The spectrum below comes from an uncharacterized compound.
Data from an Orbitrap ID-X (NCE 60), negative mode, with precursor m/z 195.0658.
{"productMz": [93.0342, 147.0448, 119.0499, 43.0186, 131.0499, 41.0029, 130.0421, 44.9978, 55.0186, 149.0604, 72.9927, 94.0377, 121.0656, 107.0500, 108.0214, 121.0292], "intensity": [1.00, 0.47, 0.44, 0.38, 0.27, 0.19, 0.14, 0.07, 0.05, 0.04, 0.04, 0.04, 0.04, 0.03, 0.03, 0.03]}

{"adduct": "[M-H]-", "precursor_ion": "C10H11O4-", "formula": "C10H12O4", "groups": "carboxylic acid, phenol, alcohol, benzene ring", "smiles": "O=C(O)C(O)CCc1ccc(O)cc1"}
